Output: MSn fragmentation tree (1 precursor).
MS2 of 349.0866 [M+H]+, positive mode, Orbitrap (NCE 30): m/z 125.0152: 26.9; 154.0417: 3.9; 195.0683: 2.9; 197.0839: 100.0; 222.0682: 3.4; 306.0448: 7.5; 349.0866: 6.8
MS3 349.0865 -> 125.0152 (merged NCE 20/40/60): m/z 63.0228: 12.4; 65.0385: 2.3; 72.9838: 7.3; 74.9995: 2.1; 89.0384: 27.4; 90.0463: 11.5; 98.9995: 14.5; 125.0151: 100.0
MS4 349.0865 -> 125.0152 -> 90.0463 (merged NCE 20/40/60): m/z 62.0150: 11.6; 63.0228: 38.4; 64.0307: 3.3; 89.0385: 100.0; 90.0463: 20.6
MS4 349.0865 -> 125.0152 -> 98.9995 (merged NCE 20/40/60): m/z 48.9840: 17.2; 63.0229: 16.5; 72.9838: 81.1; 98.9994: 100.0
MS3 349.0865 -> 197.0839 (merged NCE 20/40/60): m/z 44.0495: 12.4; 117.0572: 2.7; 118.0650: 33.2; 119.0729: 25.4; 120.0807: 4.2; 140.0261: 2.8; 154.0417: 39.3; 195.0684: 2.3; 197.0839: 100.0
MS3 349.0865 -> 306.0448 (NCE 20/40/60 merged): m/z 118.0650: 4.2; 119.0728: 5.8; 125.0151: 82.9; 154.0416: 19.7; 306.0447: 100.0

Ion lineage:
C18H19Cl2N2O+ -(C11H13ClN2O)-> C7H6Cl+ -(Cl)-> C7H6+
C18H19Cl2N2O+ -(C11H13ClN2O)-> C7H6Cl+ -(C2H2)-> C5H4Cl+
C18H19Cl2N2O+ -(C8H5ClO)-> C10H14ClN2+
C18H19Cl2N2O+ -(C2H5N)-> C16H14Cl2NO+
Formula	C18H18Cl2N2O
Smiles	O=C(Cc1ccc(Cl)cc1)N1CCN(c2ccc(Cl)cc2)CC1
